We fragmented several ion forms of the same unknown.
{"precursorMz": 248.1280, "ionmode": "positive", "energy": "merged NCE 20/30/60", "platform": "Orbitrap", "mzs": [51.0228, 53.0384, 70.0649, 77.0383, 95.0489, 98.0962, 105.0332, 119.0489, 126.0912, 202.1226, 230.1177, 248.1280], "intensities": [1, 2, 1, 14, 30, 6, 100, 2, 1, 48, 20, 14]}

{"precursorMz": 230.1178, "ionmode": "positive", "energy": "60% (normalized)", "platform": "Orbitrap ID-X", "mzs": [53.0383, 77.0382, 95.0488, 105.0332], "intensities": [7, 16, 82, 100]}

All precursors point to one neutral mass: 247.1207 from 248.1280 as [M+H]+, 247.1211 from 230.1178 as [M+H-H2O]+.
Best-fit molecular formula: C14H17NO3. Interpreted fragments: from the [M+H]+ precursor, 230.1177 C14H16NO2+, 202.1226 C13H16NO+, 105.0332 C7H5O+, 95.0489 C6H7O+, 77.0383 C6H5+. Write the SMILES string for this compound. CC1(C(=O)O)CCCN(C(=O)c2ccccc2)C1.
